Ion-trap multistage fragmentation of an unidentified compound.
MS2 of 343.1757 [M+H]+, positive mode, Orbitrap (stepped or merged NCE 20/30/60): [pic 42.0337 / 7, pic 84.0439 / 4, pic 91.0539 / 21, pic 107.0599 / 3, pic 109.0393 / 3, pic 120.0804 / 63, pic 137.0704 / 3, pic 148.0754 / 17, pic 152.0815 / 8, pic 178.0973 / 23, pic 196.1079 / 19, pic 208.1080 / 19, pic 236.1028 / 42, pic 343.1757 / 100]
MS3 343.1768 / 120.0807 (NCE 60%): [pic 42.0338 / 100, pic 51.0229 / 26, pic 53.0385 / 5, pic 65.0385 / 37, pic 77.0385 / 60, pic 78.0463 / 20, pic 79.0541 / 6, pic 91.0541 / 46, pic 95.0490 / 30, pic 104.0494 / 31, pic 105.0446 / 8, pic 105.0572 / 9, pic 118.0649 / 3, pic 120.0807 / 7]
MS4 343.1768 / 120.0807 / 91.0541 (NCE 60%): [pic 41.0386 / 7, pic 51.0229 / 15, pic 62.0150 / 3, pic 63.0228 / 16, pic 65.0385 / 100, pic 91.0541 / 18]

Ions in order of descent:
C18H23N4O3+, minus C10H13N3O3 gives C8H10N+, minus CH3N gives C7H7+
{"formula": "C18H22N4O3", "class": "Benzene and substituted derivatives / Anilides", "name": "N-METHYL-2-[4-METHYL-2-(MORPHOLIN-4-YL)-6-OXO-1,6-DIHYDROPYRIMIDIN-1-YL]-N-PHENYLACETAMIDE", "smiles": "Cc1cc(=O)n(CC(=O)N(C)c2ccccc2)c(N2CCOCC2)n1"}
